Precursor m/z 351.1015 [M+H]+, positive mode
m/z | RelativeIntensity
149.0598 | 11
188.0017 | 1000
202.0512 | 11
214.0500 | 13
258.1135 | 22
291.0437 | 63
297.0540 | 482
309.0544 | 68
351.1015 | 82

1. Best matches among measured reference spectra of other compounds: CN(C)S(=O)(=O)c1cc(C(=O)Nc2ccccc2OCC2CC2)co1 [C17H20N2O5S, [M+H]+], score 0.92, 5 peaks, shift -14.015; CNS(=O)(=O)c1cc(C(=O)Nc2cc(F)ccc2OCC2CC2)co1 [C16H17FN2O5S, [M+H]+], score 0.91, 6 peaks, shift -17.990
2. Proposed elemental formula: C16H18N2O5S
3. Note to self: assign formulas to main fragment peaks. 309.0544 C13H13N2O5S+; 297.0540 C12H13N2O5S+; 188.0017 C6H6NO4S+
4. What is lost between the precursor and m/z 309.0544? C3H6
5. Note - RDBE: 9
6. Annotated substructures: amide, sulfonamide, benzene ring, furan
7. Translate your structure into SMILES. CNS(=O)(=O)c1cc(C(=O)Nc2ccccc2OCC2CC2)co1
8. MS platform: Bruker timsTOF Pro 2
9. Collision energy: 20 eV
10. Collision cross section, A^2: 185.0
